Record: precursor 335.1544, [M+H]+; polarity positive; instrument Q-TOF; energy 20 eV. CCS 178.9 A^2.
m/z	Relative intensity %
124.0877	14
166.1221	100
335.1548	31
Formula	C16H22N4O2S
Precursor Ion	C16H23N4O2S+
Smiles	Cc1ccc(C)c(S(=O)(=O)N2CCN(c3cnn(C)c3)CC2)c1
